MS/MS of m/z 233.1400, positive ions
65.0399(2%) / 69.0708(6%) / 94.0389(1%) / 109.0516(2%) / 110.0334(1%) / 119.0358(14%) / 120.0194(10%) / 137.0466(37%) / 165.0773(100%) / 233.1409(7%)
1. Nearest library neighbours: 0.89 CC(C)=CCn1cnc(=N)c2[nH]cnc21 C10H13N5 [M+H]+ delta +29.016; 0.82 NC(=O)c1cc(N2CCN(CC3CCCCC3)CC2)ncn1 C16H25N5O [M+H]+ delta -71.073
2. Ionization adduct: [M+H-H2O]+
3. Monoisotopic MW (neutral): 250.1430
4. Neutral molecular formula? C12H18N4O2
5. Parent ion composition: C12H17N4O+
6. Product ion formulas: 165.0773 C7H9N4O+; 137.0466 C5H5N4O+; 120.0194 C5H2N3O+; 119.0358 C5H3N4+; 69.0708 C5H9+
7. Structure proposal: CCn1ncc2c(=O)n(CCC(C)(C)O)cnc21
8. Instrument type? Bruker timsTOF Pro 2
9. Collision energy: 20/40/60 eV combined
10. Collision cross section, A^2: 155.6
